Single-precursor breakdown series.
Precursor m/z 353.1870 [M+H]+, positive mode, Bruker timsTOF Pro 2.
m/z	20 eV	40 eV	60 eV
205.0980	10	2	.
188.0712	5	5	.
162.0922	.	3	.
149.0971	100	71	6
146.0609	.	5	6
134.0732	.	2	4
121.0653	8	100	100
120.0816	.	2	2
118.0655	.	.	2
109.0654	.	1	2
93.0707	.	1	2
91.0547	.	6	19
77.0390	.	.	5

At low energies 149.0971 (C10H13O+) dominates the spectrum; 121.0653 (C8H9O+) does so at high energies.
Fragments: 149.0971 C10H13O+, 121.0653 C8H9O+, 91.0547 C7H7+
Formula: C21H24N2O3
Smiles: CCC(NC(=O)c1ccc2c(c1)CCN2C(C)=O)c1ccc(OC)cc1
Name: 1-acetyl-N-[1-(4-methoxyphenyl)propyl]-2,3-dihydro-1H-indole-5-carboxamide
